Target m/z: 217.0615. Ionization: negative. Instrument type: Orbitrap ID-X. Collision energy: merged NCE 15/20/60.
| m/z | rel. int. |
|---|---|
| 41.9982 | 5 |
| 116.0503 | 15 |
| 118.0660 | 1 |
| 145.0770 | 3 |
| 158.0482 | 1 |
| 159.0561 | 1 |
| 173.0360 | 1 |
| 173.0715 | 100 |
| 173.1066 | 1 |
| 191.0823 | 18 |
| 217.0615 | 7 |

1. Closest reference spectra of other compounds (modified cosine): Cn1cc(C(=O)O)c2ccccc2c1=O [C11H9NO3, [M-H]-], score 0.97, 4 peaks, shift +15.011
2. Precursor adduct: [M-H]-
3. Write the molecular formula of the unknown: C11H10N2O3
4. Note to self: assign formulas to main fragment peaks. 173.0715 C10H9N2O-; 41.9982 CNO-
5. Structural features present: carboxylic acid, benzene ring, pyrimidine
6. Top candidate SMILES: n1cn(CC(=O)O)c(=O)c2cccc(C)c12
